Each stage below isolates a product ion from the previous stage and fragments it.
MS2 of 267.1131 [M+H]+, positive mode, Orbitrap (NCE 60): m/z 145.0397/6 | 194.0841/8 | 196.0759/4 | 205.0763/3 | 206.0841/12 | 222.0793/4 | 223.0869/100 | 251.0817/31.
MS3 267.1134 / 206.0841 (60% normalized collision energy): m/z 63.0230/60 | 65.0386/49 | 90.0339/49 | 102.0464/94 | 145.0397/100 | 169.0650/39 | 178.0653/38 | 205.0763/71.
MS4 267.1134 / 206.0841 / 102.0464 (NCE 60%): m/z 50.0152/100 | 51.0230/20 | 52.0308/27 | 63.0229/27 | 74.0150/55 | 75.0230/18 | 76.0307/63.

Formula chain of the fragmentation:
C16H15N2O2+, minus C2H5O2 gives C14H10N2+
- Empirical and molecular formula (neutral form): C16H14N2O2
- Output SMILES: COc1cc2ncc(-c3ccccc3)nc2cc1OC
